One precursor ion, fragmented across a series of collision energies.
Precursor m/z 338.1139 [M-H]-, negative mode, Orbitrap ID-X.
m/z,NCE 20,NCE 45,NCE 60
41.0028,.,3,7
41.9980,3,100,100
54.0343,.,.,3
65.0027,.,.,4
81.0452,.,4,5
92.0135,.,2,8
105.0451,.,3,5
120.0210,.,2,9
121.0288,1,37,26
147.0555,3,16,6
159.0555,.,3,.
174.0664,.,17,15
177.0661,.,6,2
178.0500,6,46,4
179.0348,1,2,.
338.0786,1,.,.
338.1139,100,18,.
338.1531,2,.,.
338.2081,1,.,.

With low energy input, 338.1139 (C18H16N3O4-) is the prominent product ion; with high energy input, 41.9980 (CNO-) is.
fragments: 178.0500 C9H8NO3-; 174.0664 C9H8N3O-; 147.0555 C8H7N2O-; 121.0288 C7H5O2-; 41.9980 CNO-
formula: C18H17N3O4
smiles: COC(=O)c1ccc(C(=O)NCc2ccc(-c3ccnn3C)o2)cc1
